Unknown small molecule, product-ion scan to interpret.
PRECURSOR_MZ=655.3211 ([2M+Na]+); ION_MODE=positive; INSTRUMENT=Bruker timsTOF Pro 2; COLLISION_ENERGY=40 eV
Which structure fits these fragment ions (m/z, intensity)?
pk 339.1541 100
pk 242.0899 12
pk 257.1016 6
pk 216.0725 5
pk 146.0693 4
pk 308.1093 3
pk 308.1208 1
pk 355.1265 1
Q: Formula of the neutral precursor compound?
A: C15H20N6O2
Q: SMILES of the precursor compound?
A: CN1C(=O)CCC(C(=O)Nc2nccn2C)C1c1nccn1C
